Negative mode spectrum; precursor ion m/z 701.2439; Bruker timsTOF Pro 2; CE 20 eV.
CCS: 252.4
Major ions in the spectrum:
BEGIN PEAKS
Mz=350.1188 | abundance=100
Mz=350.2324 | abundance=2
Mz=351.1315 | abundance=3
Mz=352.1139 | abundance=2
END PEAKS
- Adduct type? [2M-H]-
- exact_mass_neutral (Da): 351.1253
- State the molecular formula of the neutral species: C16H21N3O4S
